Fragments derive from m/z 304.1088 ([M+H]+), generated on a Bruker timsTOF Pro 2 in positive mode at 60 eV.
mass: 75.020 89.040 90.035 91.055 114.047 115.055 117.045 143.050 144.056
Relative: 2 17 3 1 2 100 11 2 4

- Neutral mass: 303.1008
- Looking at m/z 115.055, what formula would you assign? C9H7+
- Based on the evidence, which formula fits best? C18H13N3O2
- Annotated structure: O=C(OCC#Cc1ccccc1)c1cccc(-n2cccn2)n1
